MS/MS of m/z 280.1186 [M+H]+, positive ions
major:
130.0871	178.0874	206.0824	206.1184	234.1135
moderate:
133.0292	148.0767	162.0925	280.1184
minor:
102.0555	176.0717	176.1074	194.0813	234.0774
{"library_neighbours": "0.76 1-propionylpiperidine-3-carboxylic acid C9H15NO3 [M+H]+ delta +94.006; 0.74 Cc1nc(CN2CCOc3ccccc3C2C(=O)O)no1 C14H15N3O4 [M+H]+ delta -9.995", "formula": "C14H17NO5", "fragments": "234.1135 C13H16NO3+, 206.1184 C12H16NO2+, 206.0824 C11H12NO3+, 178.0874 C10H12NO2+, 130.0871 C6H12NO2+", "smiles": "CCOCC(=O)N1CCOc2ccccc2C1C(=O)O", "instrument": "Bruker timsTOF Pro 2", "collision_energy": "20 eV", "ccs": "160.7"}
